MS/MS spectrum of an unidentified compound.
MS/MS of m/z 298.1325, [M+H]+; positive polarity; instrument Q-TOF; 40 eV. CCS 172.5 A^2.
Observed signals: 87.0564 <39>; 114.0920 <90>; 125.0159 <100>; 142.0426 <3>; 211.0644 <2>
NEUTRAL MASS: 297.1244
DIAGNOSTIC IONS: 125.0159 = chlorobenzyl
FORMULA: C14H20ClN3O2
RDBE: 6
SMILES: CC(C)C(=O)NCCNC(=O)NCc1ccccc1Cl
NAME: N-[2-({[(2-chlorophenyl)methyl]carbamoyl}amino)ethyl]-2-methylpropanamide
